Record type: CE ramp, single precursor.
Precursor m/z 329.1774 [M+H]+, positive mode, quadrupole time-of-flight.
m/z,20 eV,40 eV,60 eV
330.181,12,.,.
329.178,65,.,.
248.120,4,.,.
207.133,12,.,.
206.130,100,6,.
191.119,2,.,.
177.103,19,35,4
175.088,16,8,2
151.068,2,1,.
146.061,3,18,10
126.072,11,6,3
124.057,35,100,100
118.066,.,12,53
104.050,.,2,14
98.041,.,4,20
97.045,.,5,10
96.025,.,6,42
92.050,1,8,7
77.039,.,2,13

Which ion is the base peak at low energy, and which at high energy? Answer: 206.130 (C11H16N3O+) and 124.057 (C7H7FN+), respectively.
Propose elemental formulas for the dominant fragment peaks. 206.130 C11H16N3O+; 177.103 C10H13N2O+; 175.088 C10H11N2O+; 146.061 C9H8NO+; 126.072 C7H9FN+; 124.057 C7H7FN+; 98.041 C5H5FN+; 96.025 C5H3FN+. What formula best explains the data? C18H21FN4O. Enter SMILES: CC(NCC1CC(=O)N(C)C1c1cccnc1)c1cncc(F)c1.
